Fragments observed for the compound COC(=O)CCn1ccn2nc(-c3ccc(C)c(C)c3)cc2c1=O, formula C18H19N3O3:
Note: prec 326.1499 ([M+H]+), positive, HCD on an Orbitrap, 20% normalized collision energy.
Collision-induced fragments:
m/e	87.044	240.113	252.113	294.124	326.150
norm. int.	22	219	25	235	999
